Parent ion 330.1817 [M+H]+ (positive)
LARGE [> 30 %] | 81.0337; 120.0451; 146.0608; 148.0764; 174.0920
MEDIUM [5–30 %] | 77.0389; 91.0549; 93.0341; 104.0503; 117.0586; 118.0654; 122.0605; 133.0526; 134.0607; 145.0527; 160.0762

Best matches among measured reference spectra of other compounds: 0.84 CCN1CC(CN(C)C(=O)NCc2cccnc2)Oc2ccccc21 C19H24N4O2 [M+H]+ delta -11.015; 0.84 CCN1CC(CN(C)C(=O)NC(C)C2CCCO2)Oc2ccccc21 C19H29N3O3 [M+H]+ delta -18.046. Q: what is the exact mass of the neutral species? 329.1739. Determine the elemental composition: C18H23N3O3. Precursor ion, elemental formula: C18H24N3O3+. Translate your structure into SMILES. CCN1CC(CN(C)C(=O)NCc2ccco2)Oc2ccccc21. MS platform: Bruker timsTOF Pro 2. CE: 60 eV. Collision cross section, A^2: 173.7.
